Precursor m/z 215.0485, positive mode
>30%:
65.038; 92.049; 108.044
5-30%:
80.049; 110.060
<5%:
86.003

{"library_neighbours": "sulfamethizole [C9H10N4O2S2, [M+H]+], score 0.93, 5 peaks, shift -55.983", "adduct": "[M+H]+", "candidate_formulas": "C8H10N2O3S (0.0 ppm), C6H4F2N6O (-1.1 ppm), C7H12ClFO4 (+1.9 ppm), C6H12FO5P (+2.7 ppm), C16H6O (-3.0 ppm); 10 CHNOPSFCl formulas within 5 ppm", "formula": "C8H10N2O3S", "fragments": "92.049 C6H6N+", "class": "Benzenesulfonamides", "name": "sulfacetamide", "smiles": "C(C)(=O)NS(=O)(=O)c1ccc(N)cc1", "instrument": "Orbitrap ID-X", "collision_energy": "NCE 60%"}
